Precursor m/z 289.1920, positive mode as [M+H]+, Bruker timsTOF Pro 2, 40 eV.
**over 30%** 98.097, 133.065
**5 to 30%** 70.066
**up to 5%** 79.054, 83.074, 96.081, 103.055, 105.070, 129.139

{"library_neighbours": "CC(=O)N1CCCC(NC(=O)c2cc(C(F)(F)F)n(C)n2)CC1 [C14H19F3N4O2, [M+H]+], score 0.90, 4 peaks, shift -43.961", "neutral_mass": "288.1838", "candidate_formulas": "C17H24N2O2 (+3.3 ppm), C12H24F4N2O (+7.8 ppm), C14H28N2O2S (-8.4 ppm); 11 CHNOPSFCl formulas within 10 ppm", "formula": "C17H24N2O2", "fragments": "133.065 C9H9O+; 105.070 C8H9+; 98.097 C6H12N+; 70.066 C4H8N+", "smiles": "O=C(Cc1ccc2c(c1)CCO2)N(C)C1CCN(C)CC1"}
